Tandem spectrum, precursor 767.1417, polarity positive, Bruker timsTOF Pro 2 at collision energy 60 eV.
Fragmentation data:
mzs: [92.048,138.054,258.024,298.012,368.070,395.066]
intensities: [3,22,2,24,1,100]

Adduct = [2M+Na]+
Formula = C16H15F3N2O3S
Smiles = O=C(O)C1CCCN1C(=O)CCc1nc2cc(C(F)(F)F)ccc2s1
